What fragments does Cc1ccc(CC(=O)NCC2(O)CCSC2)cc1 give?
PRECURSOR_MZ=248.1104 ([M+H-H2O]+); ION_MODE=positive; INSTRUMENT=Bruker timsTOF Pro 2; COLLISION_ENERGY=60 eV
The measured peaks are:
105.071:100[C8H9+] 99.027:73[C5H7S+] 79.055:66[C6H7+] 77.039:43[C6H5+] 70.995:24[C3H3S+] 97.011:12[C5H5S+] 103.055:11[C8H7+] 84.004:8[C4H4S+] 119.073:4[C8H9N+] 117.071:3[C9H9+] 104.051:3[C4H10NS+]
